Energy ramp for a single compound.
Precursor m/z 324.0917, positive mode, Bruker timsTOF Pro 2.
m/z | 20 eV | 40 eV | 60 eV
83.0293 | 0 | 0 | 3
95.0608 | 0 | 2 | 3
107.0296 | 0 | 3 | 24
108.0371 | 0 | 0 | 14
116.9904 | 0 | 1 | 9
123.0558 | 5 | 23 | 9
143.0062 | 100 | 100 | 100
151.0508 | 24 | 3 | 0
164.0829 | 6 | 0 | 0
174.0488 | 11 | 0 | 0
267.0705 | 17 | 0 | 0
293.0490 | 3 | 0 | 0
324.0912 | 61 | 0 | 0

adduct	[M+H]+
formula	C15H15ClFN3O2
smiles	Cc1nc(C(=O)N(C)Cc2ccc(Cl)c(F)c2)c(=O)[nH]c1C
name	N-[(4-chloro-3-fluorophenyl)methyl]-N,5,6-trimethyl-3-oxo-3,4-dihydropyrazine-2-carboxamide
